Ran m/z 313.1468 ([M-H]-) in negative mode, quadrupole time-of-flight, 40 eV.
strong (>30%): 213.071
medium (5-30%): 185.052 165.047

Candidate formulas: C17H19FN4O (-0.7 ppm), C12H19F5N4 (+3.5 ppm), C12H25F2N2O3P (-9.6 ppm); 34 CHNOPSFCl formulas within 10 ppm
What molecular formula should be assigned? C17H19FN4O
Assign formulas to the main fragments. 185.052 C11H6FN2-
Molecular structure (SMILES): C(=O)(CN(C)c1c(C#N)cnc2c(C)cc(F)cc12)NC(C)C
